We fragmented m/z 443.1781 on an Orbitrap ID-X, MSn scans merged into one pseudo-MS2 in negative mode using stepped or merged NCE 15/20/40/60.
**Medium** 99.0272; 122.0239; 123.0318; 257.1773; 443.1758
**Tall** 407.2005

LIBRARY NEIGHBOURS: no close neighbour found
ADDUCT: [M+Cl]-
CANDIDATE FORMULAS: C21H32N2O4S (+1.0 ppm), C21H30ClFN4O (-1.3 ppm), C22H28N6S (-2.2 ppm), C14H26F6N6O (+3.6 ppm); 42 CHNOPSFCl formulas within 5 ppm
FORMULA: C21H32N2O4S
FRAGMENTS: 407.2005 C21H31N2O4S-, 99.0272 C5H7S-
NEUTRAL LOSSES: ClH (hydrogen chloride) to 407.2005
SMILES: N1(S(=O)(=O)c2ccc(NC(=O)C3CCC(CCCC)CC3)cc2)CCOCC1
